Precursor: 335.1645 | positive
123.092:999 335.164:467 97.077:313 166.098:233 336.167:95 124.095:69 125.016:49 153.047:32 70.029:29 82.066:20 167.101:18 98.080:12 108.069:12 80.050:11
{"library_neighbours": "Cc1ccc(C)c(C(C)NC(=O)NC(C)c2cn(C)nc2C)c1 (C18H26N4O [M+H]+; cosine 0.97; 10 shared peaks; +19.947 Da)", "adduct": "[M+H]+", "formula": "C17H23ClN4O", "diagnostic_ions": "125.016 = chlorobenzyl", "rdbe": "8", "groups": "urea; benzene ring; pyrazole; aryl chloride", "smiles": "Cc1nn(C)cc1C(C)NC(=O)NC(C)(C)c1cccc(Cl)c1", "instrument": "Bruker timsTOF Pro 2", "collision_energy": "20/40/60 eV combined", "ccs": "177.1"}
